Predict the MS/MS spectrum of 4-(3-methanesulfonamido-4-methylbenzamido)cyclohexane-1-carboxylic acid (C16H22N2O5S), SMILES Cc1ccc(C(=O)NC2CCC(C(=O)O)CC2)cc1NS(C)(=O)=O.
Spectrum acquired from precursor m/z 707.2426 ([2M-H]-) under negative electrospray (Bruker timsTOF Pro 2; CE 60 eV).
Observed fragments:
273.125  4% (C15H17N2O3-)
275.141  9% (C15H19N2O3-)
289.157  6%
353.118  100% (C16H21N2O5S-)
CCS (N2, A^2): 264.2
